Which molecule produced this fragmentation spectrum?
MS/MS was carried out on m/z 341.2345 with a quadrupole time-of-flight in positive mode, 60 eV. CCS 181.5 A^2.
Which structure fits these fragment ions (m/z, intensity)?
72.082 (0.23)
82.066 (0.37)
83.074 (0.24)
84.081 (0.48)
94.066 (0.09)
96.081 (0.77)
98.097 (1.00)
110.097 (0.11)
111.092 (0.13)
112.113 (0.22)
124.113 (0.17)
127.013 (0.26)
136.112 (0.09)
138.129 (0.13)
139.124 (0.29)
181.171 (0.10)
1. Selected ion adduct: [M+H]+
2. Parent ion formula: C20H29N4O+
3. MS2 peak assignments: 139.124 C8H15N2+; 98.097 C6H12N+; 96.081 C6H10N+; 84.081 C5H10N+; 82.066 C5H8N+
4. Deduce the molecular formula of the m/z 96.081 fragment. C6H10N+
5. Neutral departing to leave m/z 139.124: C12H14N2O
6. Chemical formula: C20H28N4O
7. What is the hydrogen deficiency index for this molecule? 9
8. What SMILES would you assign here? CC1CN(Cc2nc3ccccc3c(=O)n2C)CCN(C2CCC2)C1
